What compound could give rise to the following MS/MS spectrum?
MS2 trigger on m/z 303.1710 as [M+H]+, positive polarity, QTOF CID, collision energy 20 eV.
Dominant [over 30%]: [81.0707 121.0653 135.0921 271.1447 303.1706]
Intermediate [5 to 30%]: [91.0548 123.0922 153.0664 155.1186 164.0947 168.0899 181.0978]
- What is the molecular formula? C17H22N2O3
- What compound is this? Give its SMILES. COCC1(c2noc(COc3ccccc3C)n2)CCCC1
